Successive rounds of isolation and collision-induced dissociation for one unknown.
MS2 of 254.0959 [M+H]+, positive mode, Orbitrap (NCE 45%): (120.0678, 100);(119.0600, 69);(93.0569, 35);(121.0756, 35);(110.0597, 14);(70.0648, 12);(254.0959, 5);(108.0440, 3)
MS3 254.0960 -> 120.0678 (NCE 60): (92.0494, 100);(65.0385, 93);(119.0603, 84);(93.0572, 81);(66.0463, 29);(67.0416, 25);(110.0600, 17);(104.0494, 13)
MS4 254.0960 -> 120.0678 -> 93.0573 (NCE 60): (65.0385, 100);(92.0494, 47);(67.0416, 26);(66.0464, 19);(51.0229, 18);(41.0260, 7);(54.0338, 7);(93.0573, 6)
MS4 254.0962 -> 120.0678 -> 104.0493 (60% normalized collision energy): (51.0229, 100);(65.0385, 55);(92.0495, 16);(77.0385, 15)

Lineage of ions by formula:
C11H16N3O2S+ -(C4H8NO2S)-> C7H8N2+ -(CHN)-> C6H7N+
C11H16N3O2S+ -(C4H8NO2S)-> C7H8N2+ -(H2N)-> C7H6N+
FORMULA	C11H15N3O2S
SMILES	O=S(=O)(N1CCCC1)N1CCc2cccnc21
NAME	1-{1H,2H,3H-pyrrolo[2,3-b]pyridine-1-sulfonyl}pyrrolidine
